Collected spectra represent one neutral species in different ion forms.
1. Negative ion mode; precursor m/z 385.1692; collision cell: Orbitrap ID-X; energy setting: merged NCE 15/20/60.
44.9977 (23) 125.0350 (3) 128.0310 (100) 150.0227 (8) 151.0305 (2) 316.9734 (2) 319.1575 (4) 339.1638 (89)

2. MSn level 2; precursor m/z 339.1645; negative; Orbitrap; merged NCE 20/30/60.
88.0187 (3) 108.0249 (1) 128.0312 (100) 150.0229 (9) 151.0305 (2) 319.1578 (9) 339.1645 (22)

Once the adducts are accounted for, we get 340.1710 from 385.1692 as [M+HCOO]-; 340.1718 from 339.1645 as [M-H]-.
Which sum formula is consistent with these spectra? C16H22F2N4O2
For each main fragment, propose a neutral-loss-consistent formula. from the [M+HCOO]- precursor, 339.1638 C16H21F2N4O2-, 319.1575 C16H20FN4O2-, 128.0310 C6H4F2N-
SMILES: CN(C)C(=O)N1CCC(CNC(=O)Nc2c(F)cccc2F)CC1
